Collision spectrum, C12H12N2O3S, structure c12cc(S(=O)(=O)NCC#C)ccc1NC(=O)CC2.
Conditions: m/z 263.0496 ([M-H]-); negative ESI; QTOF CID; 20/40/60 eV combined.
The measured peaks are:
strong (>30%): 145.054 [C9H7NO-] 237.034 [C10H9N2O3S-] 263.049 [C12H11N2O3S-]
medium (5-30%): 144.046 [C9H6NO-] 161.049 208.008 [C9H6NO3S-] 209.015 [C9H7NO3S-] 210.022 [C9H8NO3S-]
weak (<5%): 160.063
Ion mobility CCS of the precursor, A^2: 159.6
